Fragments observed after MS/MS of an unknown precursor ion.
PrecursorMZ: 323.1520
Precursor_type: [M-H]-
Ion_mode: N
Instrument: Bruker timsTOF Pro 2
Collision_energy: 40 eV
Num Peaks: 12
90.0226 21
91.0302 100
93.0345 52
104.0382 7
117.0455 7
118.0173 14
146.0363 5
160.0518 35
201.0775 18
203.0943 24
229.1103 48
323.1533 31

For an [M-H]- ion, the uncharged species has mass 323.1520 + 1.0073 = 324.1593 Da.
Mass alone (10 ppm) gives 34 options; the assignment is C18H20N4O2, error +2.0 ppm, RDBE 11.
Formulas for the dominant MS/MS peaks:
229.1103 C12H13N4O-, loss of C6H6O
203.0943 C10H11N4O-, loss of C8H8O
201.0775 C10H9N4O-, loss of C8H10O
160.0518 C8H6N3O-, loss of C10H13NO
93.0345 C6H5O-, loss of C12H14N4O
91.0302 C5H3N2-, loss of C13H16N2O2
90.0226 C5H2N2-, loss of C13H17N2O2
Matched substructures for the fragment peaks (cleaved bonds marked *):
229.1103 *CCN1CCN(C(=O)c2cc(C#N)c[nH]2)CC1
203.0943 *N1CCN(C(=O)c2cc(C#N)c[nH]2)CC1
201.0775 *N1CCN(C(=O)c2cc(C#N)c[nH]2)CC1
93.0345 *Oc1ccccc1
This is 5-[4-(2-phenoxyethyl)piperazine-1-carbonyl]-1H-pyrrole-3-carbonitrile (C18H20N4O2): c1ccccc1OCCN1CCN(C(=O)c2cc(C#N)c[nH]2)CC1
